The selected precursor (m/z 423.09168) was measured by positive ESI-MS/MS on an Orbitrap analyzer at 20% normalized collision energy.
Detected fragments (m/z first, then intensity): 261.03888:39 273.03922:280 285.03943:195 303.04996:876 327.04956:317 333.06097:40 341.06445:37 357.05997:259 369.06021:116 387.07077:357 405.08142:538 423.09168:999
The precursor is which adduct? [M+H]+
Which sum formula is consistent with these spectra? C19H18O11
NP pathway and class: Shikimates and Phenylpropanoids > Xanthones
Structural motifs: phenol; alcohol; benzene ring
Deduced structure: O=c1c2cc(O)c(O)cc2oc2c(C3OC(CO)C(O)C(O)C3O)c(O)cc(O)c12
Which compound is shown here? Isomangiferin
Organisms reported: Iris domestica, Mangifera indica, Hypericum sikokumontanum and others
